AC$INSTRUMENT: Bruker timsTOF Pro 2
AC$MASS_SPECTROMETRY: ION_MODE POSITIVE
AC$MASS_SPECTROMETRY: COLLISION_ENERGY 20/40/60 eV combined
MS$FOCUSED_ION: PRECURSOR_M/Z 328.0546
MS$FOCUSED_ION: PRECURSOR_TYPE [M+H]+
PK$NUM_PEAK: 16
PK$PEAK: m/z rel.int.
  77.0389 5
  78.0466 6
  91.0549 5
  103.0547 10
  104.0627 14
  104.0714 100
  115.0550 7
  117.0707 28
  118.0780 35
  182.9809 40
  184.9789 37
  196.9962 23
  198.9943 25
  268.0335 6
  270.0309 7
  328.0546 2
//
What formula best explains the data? C14H18BrNO3. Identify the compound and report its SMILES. COC(=O)C(C)NC(=O)CCc1ccc(Br)c(C)c1.
